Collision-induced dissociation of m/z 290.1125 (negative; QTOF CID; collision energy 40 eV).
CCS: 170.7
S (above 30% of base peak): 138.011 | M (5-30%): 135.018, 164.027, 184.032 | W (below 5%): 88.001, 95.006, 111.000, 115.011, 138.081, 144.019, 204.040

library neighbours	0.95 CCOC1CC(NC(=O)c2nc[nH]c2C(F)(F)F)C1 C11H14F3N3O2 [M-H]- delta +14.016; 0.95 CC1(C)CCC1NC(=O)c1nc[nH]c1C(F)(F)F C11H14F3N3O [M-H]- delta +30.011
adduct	[M-H]-
candidate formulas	C12H16F3N3O2 (+1.1 ppm), C9H17F4N3O3 (-2.8 ppm), C11H21ClF3NO2 (-5.2 ppm); 23 CHNOPSFCl formulas within 10 ppm
formula	C12H16F3N3O2
smiles	CC(C)OC1CC(NC(=O)c2nc[nH]c2C(F)(F)F)C1
